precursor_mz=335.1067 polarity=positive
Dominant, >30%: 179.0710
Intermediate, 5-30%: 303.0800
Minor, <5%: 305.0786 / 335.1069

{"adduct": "[M+H]+", "candidate_formulas": "C16H18N2O4S (+2.1 ppm), C15H20ClFO5 (+3.3 ppm), C17H19O5P (+7.2 ppm), C13H20Cl2N4O2 (+9.3 ppm); 88 CHNOPSFCl formulas within 10 ppm", "formula": "C16H18N2O4S", "neutral_losses": "CH4O (methanol) to 303.0800", "smiles": "COC(=O)c1cc(CNC(=O)Cc2csc(C)n2)ccc1OC", "instrument": "Bruker timsTOF Pro 2", "collision_energy": "20 eV", "ccs": "174.0"}
